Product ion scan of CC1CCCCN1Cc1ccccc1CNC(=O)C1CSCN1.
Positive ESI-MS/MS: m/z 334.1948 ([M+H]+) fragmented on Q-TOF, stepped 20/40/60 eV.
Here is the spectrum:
88.0219/13[C3H6NS+]  105.0703/20[C8H9+]  118.0657/12[C8H8N+]  120.0812/24[C8H10N+]  132.0812/10[C9H10N+]  135.0267/7  164.0533/21[C9H10NS+]  334.1954/100[C18H28N3OS+]
Ion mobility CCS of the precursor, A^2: 177.5
